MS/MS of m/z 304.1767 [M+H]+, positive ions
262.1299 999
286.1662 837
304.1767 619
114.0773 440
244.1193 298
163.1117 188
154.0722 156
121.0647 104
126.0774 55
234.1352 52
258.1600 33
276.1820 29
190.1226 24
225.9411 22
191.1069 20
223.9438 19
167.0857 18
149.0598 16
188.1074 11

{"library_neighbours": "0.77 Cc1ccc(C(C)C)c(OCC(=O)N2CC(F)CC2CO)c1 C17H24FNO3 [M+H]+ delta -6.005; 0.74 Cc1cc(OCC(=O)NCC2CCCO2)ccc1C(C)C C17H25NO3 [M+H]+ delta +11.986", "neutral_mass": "303.1695", "formula": "C15H21N5O2", "precursor_ion": "C15H22N5O2+", "fragments": "286.1662 C15H20N5O+, 262.1299 C12H16N5O2+, 244.1193 C12H14N5O+, 163.1117 C11H15O+, 114.0773 C3H8N5+", "smiles": "CCn1nnc(NC(=O)COc2cc(C)ccc2C(C)C)n1", "instrument": "Orbitrap ID-X", "collision_energy": "15% (normalized)"}
